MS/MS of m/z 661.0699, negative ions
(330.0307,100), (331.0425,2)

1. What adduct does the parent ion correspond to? [2M-H]-
2. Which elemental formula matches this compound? C14H15Cl2NO4
3. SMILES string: c1(Cl)cc(Cl)cc(OCC(=O)N2CCC(C(=O)O)CC2)c1
4. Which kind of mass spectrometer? Bruker timsTOF Pro 2
5. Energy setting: 20 eV
6. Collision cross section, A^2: 252.9
